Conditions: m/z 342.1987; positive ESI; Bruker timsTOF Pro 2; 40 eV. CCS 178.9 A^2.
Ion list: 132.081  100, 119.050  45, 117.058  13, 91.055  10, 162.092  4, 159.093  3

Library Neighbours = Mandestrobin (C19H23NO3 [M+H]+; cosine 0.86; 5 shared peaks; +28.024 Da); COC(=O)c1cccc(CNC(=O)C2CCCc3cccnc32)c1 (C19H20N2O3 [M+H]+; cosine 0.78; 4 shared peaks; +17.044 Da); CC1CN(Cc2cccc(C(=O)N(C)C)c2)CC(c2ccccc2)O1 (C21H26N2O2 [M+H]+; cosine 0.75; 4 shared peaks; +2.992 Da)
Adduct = [M+H]+
Candidate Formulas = C17H25F2N3O2 (-0.2 ppm), C12H23N9O3 (-2.8 ppm), C20H24FN3O (+3.2 ppm), C13H32N3O3PS (+3.6 ppm); 29 CHNOPSFCl formulas within 10 ppm
Formula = C20H24FN3O
Fragments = 162.092 C10H12NO+; 119.050 C8H7O+
Smiles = CN(C)C(=O)c1cccc(CN2CCC(F)(c3ccccn3)CC2)c1
Name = 3-{[4-fluoro-4-(pyridin-2-yl)piperidin-1-yl]methyl}-N,N-dimethylbenzamide
